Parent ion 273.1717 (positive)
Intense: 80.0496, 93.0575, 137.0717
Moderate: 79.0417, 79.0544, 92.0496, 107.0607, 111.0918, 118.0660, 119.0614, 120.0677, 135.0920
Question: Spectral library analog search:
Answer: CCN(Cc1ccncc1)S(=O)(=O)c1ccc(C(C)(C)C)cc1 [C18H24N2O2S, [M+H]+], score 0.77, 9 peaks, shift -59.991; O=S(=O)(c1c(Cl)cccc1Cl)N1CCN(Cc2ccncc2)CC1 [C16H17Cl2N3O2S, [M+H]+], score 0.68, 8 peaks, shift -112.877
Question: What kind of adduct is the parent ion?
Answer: [M+H]+
Question: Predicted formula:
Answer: C15H20N4O
Question: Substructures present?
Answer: amide; pyridine; pyrazole
Question: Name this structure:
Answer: N-ethyl-1,3,5-trimethyl-N-[(pyridin-4-yl)methyl]-1H-pyrazole-4-carboxamide
Question: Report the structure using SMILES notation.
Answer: CCN(Cc1ccncc1)C(=O)c1c(C)nn(C)c1C
Question: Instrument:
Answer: Bruker timsTOF Pro 2
Question: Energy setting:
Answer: 60 eV
Question: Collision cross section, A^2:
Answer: 170.6
